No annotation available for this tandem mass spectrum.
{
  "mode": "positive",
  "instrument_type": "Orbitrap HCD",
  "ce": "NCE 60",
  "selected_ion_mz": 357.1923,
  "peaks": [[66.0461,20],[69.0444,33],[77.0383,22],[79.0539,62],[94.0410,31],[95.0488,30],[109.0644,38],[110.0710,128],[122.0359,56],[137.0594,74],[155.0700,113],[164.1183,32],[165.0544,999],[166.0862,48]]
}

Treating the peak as [M+H]+ leaves a neutral of 357.1923 - 1.0073 = 356.1850 Da.
26 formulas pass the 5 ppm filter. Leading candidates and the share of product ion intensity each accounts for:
C19H24N4O3 +0.5 ppm, 100%
C16H25FN4O4 -2.7 ppm, 100%
C14H25ClN8O +2.9 ppm, 100%
C13H25N8O2P +3.4 ppm, 100%
C17H29N2O4P -4.1 ppm, 91%
Candidate C19H24N4O3 preferred (+0.5 ppm, RDBE 10); candidates such as C16H25FN4O4 achieve the same coverage only with more heteroatom kinds.
Explained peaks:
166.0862 C9H12NO2+, loss of C10H13N3O
165.0544 C9H9O3+, loss of C10H16N4
164.1183 C9H14N3+, loss of C10H11NO3
137.0594 C8H9O2+, loss of C11H16N4O
110.0710 C5H8N3+, loss of C14H17NO3
109.0644 C7H9O+, loss of C12H16N4O2
95.0488 C6H7O+, loss of C13H18N4O2
79.0539 C6H7+, loss of C13H18N4O3
Bond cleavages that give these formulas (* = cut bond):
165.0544 *C(=O)c1ccc(OC)c(OC)c1
137.0594 *c1ccc(OC)c(OC)c1
110.0710 *Nc1ccnc(C)n1
Pretty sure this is COc1ccc(C(=O)N2CCC(Nc3ccnc(C)n3)CC2)cc1OC - formula checks out as C19H24N4O3.
